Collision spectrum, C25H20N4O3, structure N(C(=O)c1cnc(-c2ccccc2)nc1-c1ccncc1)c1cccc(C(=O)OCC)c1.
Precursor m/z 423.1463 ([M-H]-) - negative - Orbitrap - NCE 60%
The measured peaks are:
232.087:999 231.079:241 103.029:197 102.034:143 129.045:98 250.097:21 142.040:21
